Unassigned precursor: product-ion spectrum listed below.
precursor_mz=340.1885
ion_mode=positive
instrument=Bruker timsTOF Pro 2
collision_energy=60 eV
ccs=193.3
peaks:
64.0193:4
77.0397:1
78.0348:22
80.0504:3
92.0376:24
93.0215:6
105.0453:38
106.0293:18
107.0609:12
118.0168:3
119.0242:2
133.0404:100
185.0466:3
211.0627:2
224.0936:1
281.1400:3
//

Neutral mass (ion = [M+H]+): 340.1885 - 1.0073 = 339.1812 Da.
Of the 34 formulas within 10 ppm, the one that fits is C17H21N7O (+1.4 ppm, RDBE 11).
Observed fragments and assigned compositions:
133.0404 C7H5N2O+, loss of C10H17N5
107.0609 C6H7N2+, loss of C11H15N5O
105.0453 C6H5N2+, loss of C11H17N5O
92.0376 C5H4N2+, loss of C12H18N5O
78.0348 C5H4N+, loss of C12H18N6O
64.0193 C4H2N+, loss of C13H20N6O
Note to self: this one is C1CCCCCC1c1cc(NC(=O)c2cnc3c(c2)nnn3C)n[nH]1, C17H21N7O.
